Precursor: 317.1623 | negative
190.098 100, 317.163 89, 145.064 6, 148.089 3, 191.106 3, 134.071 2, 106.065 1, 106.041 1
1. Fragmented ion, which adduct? [M-H]-
2. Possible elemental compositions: C16H22N4O3 (+1.2 ppm), C9H19FN10O2 (+6.1 ppm), C16H22F4N2 (-7.3 ppm); 24 CHNOPSFCl formulas within 10 ppm
3. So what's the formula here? C16H22N4O3
4. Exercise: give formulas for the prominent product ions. 148.089 C8H10N3-
5. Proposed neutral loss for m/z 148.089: C8H11NO3
6. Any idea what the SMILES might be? c1c(C2OCCC2NC(=O)c2cc(C(C)CC)no2)cnn1C
7. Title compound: 3-(butan-2-yl)-N-[(2R,3S)-2-(1-methyl-1H-pyrazol-4-yl)oxolan-3-yl]-1,2-oxazole-5-carboxamide
8. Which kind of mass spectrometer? Bruker timsTOF Pro 2
9. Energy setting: stepped 20/40 eV
10. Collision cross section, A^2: 187.2
